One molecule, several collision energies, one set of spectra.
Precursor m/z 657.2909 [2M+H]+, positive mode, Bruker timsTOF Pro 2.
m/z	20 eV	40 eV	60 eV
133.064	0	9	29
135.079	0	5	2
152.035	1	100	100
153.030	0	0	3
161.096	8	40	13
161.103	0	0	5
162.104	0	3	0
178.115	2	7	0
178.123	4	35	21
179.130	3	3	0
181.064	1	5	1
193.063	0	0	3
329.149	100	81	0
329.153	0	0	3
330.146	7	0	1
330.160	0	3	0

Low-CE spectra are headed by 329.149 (C18H21N2O4+); high-CE spectra are headed by 152.035 (C7H6NO3+).
Q: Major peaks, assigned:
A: 329.149 C18H21N2O4+, 178.123 C11H16NO+, 161.096 C11H13O+, 152.035 C7H6NO3+, 133.064 C9H9O+
Q: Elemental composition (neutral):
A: C18H20N2O4
Q: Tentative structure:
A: CCOc1ccc(C2CC2NC(=O)c2c[nH]c(=O)cc2OC)cc1
